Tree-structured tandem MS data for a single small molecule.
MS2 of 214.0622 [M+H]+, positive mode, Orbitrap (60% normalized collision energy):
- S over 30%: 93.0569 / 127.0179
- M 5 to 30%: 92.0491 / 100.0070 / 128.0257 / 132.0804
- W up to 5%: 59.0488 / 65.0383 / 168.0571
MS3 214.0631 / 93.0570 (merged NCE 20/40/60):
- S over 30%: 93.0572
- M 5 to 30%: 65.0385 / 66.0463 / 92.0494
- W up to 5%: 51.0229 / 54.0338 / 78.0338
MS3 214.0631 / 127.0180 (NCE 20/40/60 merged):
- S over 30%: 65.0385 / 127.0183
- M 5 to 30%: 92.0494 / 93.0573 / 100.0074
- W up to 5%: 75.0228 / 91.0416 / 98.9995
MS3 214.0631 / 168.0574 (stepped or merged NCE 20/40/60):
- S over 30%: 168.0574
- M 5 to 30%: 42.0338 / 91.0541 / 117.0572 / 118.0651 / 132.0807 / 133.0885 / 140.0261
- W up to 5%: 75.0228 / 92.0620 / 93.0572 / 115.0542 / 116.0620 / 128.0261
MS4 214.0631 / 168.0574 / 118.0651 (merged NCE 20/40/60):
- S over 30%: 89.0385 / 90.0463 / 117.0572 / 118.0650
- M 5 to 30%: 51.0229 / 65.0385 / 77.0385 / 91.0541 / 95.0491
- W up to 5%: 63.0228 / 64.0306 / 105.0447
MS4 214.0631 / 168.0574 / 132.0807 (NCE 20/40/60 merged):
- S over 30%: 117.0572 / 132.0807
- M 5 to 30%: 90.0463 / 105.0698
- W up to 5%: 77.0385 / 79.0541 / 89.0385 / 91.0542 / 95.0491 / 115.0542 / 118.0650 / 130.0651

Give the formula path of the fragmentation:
C10H13ClNO2+, minus C4H6ClO2 gives C6H7N+
C10H13ClNO2+, minus CH2O2 gives C9H11ClN+, minus CH3Cl gives C8H8N+
C10H13ClNO2+, minus CH2O2 gives C9H11ClN+, minus ClH gives C9H10N+
1. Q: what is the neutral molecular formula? C10H12ClNO2
2. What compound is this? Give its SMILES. CC(C)(Nc1ccc(Cl)cc1)C(=O)O
